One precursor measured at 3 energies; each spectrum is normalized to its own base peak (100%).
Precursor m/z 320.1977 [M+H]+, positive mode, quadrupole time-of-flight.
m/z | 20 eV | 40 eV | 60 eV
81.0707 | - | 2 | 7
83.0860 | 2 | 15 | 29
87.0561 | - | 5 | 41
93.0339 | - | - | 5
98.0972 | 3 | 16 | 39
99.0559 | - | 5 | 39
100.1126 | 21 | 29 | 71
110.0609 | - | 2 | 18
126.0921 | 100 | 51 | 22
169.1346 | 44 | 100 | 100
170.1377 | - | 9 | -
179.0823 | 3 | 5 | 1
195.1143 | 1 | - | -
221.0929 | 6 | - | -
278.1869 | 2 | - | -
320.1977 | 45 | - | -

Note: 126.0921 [C7H12NO+] is the top peak at low CE, replaced by 169.1346 [C9H17N2O+] once the energy is high.
FRAGMENTS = 169.1346 C9H17N2O+, 126.0921 C7H12NO+, 110.0609 C6H8NO+, 100.1126 C6H14N+, 99.0559 C4H7N2O+, 98.0972 C6H12N+, 87.0561 C3H7N2O+, 83.0860 C6H11+
FORMULA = C17H25N3O3
SMILES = CC(=O)Nc1cccc(OCCNC(=O)N2CCCCC2C)c1
